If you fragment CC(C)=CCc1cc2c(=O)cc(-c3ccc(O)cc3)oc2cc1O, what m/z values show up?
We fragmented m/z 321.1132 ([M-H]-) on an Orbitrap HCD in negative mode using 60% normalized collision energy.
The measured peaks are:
44.9979=6%
117.0341=100%
120.0213=11%
209.0601=6%
237.0548=21%
265.0489=18%
266.0573=33%
305.0808=11%
